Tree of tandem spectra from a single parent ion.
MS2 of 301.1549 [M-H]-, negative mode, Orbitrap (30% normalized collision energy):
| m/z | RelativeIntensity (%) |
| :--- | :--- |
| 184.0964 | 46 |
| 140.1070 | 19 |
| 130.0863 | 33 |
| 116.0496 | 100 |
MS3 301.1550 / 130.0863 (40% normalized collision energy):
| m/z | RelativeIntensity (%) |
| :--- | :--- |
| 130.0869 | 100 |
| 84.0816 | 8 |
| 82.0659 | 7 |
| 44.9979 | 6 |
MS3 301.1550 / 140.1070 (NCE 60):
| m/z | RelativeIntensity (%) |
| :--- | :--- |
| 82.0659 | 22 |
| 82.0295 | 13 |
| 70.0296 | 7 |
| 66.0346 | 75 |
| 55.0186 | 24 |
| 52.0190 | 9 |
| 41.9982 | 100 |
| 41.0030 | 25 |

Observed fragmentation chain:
C17H21N2O3-, minus C9H7NO2 gives C8H14NO-
formula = C17H22N2O3
class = Carboxylic acids and derivatives / Amino acids, peptides, and analogues
smiles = CC(C)CC(NC(=O)CCn1ccc2ccccc21)C(=O)O
